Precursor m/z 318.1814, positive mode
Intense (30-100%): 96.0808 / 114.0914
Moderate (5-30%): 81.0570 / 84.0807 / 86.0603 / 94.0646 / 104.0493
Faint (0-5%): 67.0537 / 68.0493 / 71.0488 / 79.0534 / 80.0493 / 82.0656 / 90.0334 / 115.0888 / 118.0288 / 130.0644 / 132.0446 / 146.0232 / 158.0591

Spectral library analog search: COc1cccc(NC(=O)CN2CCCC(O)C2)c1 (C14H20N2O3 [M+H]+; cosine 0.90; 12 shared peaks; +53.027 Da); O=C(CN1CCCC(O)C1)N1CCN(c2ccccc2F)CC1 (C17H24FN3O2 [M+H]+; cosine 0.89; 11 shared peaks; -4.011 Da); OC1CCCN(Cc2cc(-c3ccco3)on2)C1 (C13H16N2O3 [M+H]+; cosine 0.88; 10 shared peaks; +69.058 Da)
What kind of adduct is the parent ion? [M+H]+
Which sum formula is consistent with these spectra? C17H23N3O3
What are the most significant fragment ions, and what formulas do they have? 114.0914 C6H12NO+, 96.0808 C6H10N+, 86.0603 C4H8NO+, 84.0807 C5H10N+, 81.0570 C5H7N+
Do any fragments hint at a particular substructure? 84.0807 = tetrahydropyridinium (piperidine type)
Suggested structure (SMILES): O=C(CN1CCCC(O)C1)Nc1cccc(C(=O)NC2CC2)c1
Instrument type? Bruker timsTOF Pro 2
Which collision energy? 60 eV
Collision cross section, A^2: 176.9
